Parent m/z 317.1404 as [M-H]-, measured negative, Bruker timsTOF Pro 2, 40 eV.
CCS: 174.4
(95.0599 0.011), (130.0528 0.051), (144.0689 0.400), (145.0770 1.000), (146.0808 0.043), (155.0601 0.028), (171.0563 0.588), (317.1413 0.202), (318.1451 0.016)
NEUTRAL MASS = 318.1481
CANDIDATE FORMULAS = C9H16F2N10O (0.0 ppm), C19H18N4O (-1.2 ppm), C16H19FN4O2 (-4.8 ppm), C9H19FN10S (-7.0 ppm); 38 CHNOPSFCl formulas within 10 ppm
FORMULA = C19H18N4O
PRECURSOR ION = C19H17N4O-
FRAGMENTS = 171.0563 C10H7N2O-; 145.0770 C9H9N2-; 144.0689 C9H8N2-
SMILES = Cc1cc2cc(NC(=O)Cc3cn4cccc(C)c4n3)ccc2[nH]1
